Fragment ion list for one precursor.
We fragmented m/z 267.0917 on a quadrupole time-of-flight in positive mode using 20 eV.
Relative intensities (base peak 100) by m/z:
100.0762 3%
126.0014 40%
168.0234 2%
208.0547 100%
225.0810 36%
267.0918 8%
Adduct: [M+H]+
Neutral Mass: 266.0837
Formula: C11H14N4O2S
Smiles: CC(=O)NC(C)(C)c1noc(-c2scnc2C)n1
